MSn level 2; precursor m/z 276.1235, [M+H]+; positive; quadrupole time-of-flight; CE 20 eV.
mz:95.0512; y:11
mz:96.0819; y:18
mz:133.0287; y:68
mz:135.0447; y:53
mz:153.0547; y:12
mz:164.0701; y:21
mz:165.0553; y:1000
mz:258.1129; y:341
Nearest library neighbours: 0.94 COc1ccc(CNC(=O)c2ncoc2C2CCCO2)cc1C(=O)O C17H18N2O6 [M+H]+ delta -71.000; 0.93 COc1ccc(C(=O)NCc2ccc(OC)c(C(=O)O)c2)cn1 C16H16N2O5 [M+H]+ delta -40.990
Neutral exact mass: 275.1158
Formula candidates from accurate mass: C15H17NO4 (+1.7 ppm), C10H17F4NO3 (+6.4 ppm), C6H16F3N7S (+8.1 ppm); 18 CHNOPSFCl formulas within 10 ppm
What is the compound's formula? C15H17NO4
Exercise: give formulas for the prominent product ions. 258.1129 C15H16NO3+; 165.0553 C9H9O3+; 135.0447 C8H7O2+; 133.0287 C8H5O2+
Which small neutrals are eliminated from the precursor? H2O (water) to 258.1129
Molecular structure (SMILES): COc1ccc(CNC(=O)C2CC=CC2)cc1C(=O)O
